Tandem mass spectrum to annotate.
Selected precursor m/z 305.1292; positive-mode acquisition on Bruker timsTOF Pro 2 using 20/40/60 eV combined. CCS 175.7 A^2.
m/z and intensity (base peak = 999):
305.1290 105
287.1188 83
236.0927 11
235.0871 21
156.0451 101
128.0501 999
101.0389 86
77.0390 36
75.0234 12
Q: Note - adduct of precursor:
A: [M+H]+
Q: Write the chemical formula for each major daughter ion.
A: 287.1188 C19H15N2O+, 156.0451 C10H6NO+, 128.0501 C9H6N+
Q: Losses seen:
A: H2O (water) to 287.1188
Q: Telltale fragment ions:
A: 77.0390 = phenyl
Q: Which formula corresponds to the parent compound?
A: C19H16N2O2
Q: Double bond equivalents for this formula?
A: 13
Q: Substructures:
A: amide; benzene ring; pyridine
Q: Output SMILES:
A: C=CCOc1cccc(NC(=O)c2nccc3ccccc23)c1
